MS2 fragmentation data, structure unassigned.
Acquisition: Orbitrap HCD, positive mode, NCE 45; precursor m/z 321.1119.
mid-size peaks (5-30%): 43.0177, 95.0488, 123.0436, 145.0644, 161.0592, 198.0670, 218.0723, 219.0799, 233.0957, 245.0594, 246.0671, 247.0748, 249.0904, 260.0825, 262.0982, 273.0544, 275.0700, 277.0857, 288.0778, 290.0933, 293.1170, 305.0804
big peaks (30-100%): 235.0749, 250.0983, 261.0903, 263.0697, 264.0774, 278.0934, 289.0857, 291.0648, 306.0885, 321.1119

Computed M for [M+H-H2O]+: 321.1119 + 17.0033 = 338.1152
For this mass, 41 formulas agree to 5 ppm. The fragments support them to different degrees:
C12H19F5O5 -0.2 ppm, 87%
C10H16F2N6O5 +0.5 ppm, 98%
C20H18O5 -0.7 ppm, 98%
C11H20FN4O5P -1.0 ppm, 98%
C12H22N2O7S +1.2 ppm, 96%
Parsimony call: C20H18O5 (-0.7 ppm, RDBE 12) beats C10H16F2N6O5, which covers the fragments equally but needs more heteroatom kinds.
The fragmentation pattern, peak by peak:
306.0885 C19H14O4+, loss of a methyl radical (CH3)
291.0648 C18H11O4+, loss of C2H6
289.0857 C19H13O3+, loss of methanol (CH4O)
288.0778 C19H12O3+, loss of CH5O
278.0934 C18H14O3+, loss of C2H3O
264.0774 C17H12O3+, loss of C3H5O
263.0697 C17H11O3+, loss of C3H6O
261.0903 C18H13O2+, loss of C2H4O2
250.0983 C17H14O2+, loss of C3H3O2
Bond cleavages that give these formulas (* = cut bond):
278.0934 *c1ccc2oc(C(O)c3c(C)oc4ccc(*)cc34)cc2c1
Classification: Organoheterocyclic compounds > Benzofurans
The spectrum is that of (5-methoxy-1-benzofuran-2-yl)(5-methoxy-2-methyl-1-benzofuran-3-yl)methanol, C20H18O5, SMILES c1cc2oc(C)c(C(O)c3cc4cc(OC)ccc4o3)c2cc1OC.
